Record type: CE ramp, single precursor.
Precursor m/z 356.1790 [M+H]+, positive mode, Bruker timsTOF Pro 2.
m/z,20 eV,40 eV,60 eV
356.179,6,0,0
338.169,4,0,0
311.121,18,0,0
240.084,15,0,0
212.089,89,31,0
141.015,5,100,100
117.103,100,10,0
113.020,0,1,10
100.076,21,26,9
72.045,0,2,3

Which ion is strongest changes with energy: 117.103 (C5H13N2O+) at the low end, 141.015 (C7H3F2O+) at the high end.
1. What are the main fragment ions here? 311.121 C15H17F2N2O3+; 240.084 C12H12F2NO2+; 212.089 C11H12F2NO+; 141.015 C7H3F2O+; 117.103 C5H13N2O+; 100.076 C5H10NO+
2. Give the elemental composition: C17H23F2N3O3
3. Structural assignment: CC(C)C(NC(=O)c1c(F)cccc1F)C(=O)NCCC(=O)N(C)C
